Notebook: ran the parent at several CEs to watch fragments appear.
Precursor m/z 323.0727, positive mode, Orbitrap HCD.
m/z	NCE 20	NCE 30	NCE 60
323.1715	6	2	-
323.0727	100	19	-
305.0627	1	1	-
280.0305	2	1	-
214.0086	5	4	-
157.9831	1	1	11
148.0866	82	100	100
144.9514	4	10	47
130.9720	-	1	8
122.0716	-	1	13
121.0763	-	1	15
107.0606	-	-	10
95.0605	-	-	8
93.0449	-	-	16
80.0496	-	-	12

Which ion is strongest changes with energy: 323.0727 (C14H16ClN4OS+) at the low end, 148.0866 (C8H10N3+) at the high end.
Ionized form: [M+H]+
State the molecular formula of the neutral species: C14H15ClN4OS
Common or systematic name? 5-chloro-N-methyl-N-[1-(6-methylpyridazin-3-yl)azetidin-3-yl]thiophene-2-carboxamide
Give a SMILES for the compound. O=C(c1ccc(Cl)s1)N(C)C1CN(c2ccc(C)nn2)C1
